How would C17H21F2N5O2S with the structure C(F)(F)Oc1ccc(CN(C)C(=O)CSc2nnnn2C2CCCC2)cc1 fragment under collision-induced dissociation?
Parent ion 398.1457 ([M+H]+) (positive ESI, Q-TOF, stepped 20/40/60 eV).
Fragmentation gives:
77.039 2 C6H5+
107.050 74
143.003 4 C3H3N4OS+
157.047 100 C8H7F2O+
211.066 5
260.056 5 C11H12F2NO2S+
330.084 15 C12H14F2N5O2S+
398.146 15 C17H22F2N5O2S+
